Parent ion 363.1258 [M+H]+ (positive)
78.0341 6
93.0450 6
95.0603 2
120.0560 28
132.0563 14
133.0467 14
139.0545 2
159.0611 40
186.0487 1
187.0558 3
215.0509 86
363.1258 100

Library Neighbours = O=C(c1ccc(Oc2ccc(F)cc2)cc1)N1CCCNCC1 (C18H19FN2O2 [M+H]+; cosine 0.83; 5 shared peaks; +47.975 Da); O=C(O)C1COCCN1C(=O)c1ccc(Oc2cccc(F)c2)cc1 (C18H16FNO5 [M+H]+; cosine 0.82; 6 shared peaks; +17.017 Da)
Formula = C20H15FN4O2
Fragments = 215.0509 C13H8FO2+; 159.0611 C11H8F+; 120.0560 C6H6N3+
Smiles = O=C(NCc1nnc2ccccn12)c1ccc(Oc2ccc(F)cc2)cc1
Instrument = Bruker timsTOF Pro 2
Collision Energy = stepped 20/40/60 eV
Ccs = 195.0
